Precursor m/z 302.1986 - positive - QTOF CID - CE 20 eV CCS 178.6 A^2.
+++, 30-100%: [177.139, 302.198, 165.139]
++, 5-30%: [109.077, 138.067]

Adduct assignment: [M+H]+
Determine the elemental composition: C16H23N5O
Annotate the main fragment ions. 177.139 C11H17N2+; 165.139 C10H17N2+; 109.077 C6H9N2+
Canonical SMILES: C1(c2nn(C)cc2CNc2cc(OC)ncn2)CCCCC1
